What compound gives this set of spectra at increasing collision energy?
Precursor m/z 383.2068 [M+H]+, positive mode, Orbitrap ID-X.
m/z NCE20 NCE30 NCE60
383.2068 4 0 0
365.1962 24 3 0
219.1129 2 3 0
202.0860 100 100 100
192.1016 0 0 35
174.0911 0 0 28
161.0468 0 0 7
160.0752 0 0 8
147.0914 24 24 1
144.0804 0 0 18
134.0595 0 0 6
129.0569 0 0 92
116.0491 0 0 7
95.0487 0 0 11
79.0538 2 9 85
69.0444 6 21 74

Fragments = 365.1962 C21H25N4O2+, 202.0860 C12H12NO2+, 174.0911 C11H12NO+, 147.0914 C9H11N2+, 144.0804 C10H10N+, 129.0569 C9H7N+, 95.0487 C6H7O+, 79.0538 C6H7+
Formula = C21H26N4O3
Smiles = COCCn1ccc2c(C(=O)NC3CC(Cn4cccn4)CC3O)cccc21
